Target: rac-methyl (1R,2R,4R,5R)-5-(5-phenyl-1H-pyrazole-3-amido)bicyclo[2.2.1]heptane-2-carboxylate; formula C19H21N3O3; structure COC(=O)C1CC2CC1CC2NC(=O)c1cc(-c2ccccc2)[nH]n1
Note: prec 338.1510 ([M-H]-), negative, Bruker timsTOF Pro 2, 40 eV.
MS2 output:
102.035 : 5
143.062 : 100 "C9H7N2-"
159.091 : 3
180.066 : 3 "C9H10NO3-"
306.125 : 9 "C18H16N3O2-"
338.151 : 18 "C19H20N3O3-"
